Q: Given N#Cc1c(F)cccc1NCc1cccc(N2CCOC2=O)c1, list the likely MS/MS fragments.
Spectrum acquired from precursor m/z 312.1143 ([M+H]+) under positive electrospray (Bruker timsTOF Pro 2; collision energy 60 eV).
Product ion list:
+++, >30%: 117.0580,91.0544 [C7H7+] | ++, 5-30%: 105.0718,104.0487 [C7H6N+],103.0549,90.0457,89.0380 [C7H5+],79.0562,79.0536 [C6H7+],77.0402,77.0380 [C6H5+],65.0355 | +, <5%: 132.0815,115.0557,78.0464
CCS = 164.3
